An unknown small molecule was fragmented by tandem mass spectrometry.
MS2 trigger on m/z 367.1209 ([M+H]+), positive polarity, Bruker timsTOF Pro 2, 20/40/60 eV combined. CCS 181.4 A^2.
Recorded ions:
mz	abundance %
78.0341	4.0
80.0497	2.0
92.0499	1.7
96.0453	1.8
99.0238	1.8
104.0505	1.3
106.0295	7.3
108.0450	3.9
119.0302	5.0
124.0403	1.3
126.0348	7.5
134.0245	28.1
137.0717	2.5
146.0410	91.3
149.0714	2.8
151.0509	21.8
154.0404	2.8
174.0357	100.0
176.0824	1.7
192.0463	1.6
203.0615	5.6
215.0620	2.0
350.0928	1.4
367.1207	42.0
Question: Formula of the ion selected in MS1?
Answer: C19H16FN4O3+
Question: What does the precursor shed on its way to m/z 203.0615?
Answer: C8H8N2O2
Question: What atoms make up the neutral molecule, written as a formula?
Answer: C19H15FN4O3
Question: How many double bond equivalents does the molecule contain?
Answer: 14
Question: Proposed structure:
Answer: NC(=O)c1ncoc1C1C2CC1N(C(=O)c1cnc3ccc(F)cc3c1)C2
